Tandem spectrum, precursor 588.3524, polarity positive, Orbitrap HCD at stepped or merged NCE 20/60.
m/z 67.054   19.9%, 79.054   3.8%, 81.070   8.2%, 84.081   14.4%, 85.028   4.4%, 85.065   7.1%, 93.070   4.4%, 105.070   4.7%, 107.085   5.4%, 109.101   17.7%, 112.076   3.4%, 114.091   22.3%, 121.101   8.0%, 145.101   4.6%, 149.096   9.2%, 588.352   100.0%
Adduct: [M+H]+
Candidate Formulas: C27H50N5O7P (+0.6 ppm), C33H49NO8 (-1.2 ppm), C30H50FNO9 (-3.1 ppm); 103 CHNOPSFCl formulas within 5 ppm
Formula: C33H49NO8
Smiles: CC1=C2C(=O)C3C(CC=C4CC(OC5OC(CO)C(O)C(O)C5O)CCC43C)C2CCC12OC1CC(C)CNC1C2C
Name: Pseudojervine
Main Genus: Veratrum
